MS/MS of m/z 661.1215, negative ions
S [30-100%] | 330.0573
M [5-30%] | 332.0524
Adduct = [2M-H]-
Formula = C14H18ClNO4S
Instrument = Bruker timsTOF Pro 2
Collision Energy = 20 eV
Ccs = 244.8
